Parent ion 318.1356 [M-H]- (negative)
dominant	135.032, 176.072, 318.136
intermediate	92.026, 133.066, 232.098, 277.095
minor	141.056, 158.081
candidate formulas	C8H23FN5O5P (+2.5 ppm), C17H21NO5 (+2.8 ppm), C15H18FN5O2 (-4.9 ppm), C11H22N5O4P (+6.1 ppm), C9H24Cl2FN7 (-8.0 ppm); 32 CHNOPSFCl formulas within 10 ppm
formula	C17H21NO5
groups	carboxylic acid; amide; benzene ring
smiles	C=CCOc1ccc(C(=O)NC2(CC(=O)O)CCOCC2)cc1
instrument	Bruker timsTOF Pro 2
collision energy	20/40/60 eV combined
ccs	188.9
